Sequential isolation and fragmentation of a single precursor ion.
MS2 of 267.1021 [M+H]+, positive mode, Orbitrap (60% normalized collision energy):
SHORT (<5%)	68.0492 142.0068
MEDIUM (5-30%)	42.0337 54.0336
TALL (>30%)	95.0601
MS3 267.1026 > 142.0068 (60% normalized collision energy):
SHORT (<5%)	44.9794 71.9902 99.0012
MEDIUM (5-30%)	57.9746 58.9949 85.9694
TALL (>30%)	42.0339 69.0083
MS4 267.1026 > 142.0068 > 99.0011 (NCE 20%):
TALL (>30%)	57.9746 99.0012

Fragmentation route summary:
C10H15N6OS+ -(C6H11N3)-> C4H4N3OS+ -(CHNO)-> C3H3N2S+
1. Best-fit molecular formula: C10H14N6OS
2. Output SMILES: Cc1nnc(NC(=O)N(C)Cc2cnn(C)c2)s1
